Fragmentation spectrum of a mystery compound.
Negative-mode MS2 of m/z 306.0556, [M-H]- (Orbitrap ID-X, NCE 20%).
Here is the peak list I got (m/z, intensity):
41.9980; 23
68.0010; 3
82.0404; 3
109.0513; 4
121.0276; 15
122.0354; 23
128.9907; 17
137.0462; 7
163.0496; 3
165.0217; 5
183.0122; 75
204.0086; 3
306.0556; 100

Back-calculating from [M-H]-, 306.0556 + 1.0073 yields a neutral mass of 307.0629 Da.
Elemental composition C13H11ClFN5O (-2.4 ppm, RDBE 10), picked from 34 formulas within 5 ppm.
Fragment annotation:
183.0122 C8H5ClFN2-, loss of C5H5N3O
163.0496 C6H5N5O-, loss of C7H5ClF
128.9907 C6H3ClF-, loss of C7H7N5O
82.0404 C3H4N3-, loss of C10H6ClFN2O
68.0010 C2N2O-, loss of C11H10ClFN3
Cleaved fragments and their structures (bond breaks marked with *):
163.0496 *c1noc(CCc2ncn[nH]2)n1
128.9907 *c1c(F)cccc1Cl
82.0404 *Cc1ncn[nH]1
68.0010 *c1noc(*)n1
All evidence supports C13H11ClFN5O with the connectivity Fc1cccc(Cl)c1Cc1noc(CCc2ncn[nH]2)n1.
